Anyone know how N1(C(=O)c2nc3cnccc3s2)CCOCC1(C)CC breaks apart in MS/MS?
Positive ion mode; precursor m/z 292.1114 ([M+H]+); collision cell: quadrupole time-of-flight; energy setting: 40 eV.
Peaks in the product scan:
[mz = 69.0698 intensity = 101 label = C5H9+ / mz = 70.0288 intensity = 172 label = C3H4NO+ / mz = 72.0445 intensity = 55 label = C3H6NO+ / mz = 86.0602 intensity = 49 / mz = 88.0394 intensity = 129 label = C3H6NO2+ / mz = 137.0173 intensity = 999 label = C6H5N2S+ / mz = 139.0135 intensity = 62 / mz = 150.0251 intensity = 71 / mz = 165.0121 intensity = 157 label = C7H5N2OS+ / mz = 177.0485 intensity = 48 / mz = 222.0334 intensity = 112 label = C9H8N3O2S+ / mz = 292.1115 intensity = 175 label = C14H18N3O2S+]
CCS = 172.0
